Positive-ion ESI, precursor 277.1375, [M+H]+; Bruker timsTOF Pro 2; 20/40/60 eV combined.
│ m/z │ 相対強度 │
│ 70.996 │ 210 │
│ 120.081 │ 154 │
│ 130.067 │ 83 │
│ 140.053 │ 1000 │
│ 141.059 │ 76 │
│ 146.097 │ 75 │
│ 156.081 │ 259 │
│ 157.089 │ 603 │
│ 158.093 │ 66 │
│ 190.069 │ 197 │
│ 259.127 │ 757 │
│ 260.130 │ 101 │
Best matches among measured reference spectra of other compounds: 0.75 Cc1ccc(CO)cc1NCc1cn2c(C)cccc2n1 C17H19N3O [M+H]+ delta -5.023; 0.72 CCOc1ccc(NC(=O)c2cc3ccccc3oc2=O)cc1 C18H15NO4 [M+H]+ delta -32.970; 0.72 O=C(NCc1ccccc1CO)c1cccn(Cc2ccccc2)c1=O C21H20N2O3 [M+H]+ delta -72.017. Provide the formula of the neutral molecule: C15H20N2OS. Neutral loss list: H2O (water) to 259.127. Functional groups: alcohol; aniline nitrogen; benzene ring; thiazole. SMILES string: Cc1ccc(CO)cc1NCc1csc(C(C)C)n1.
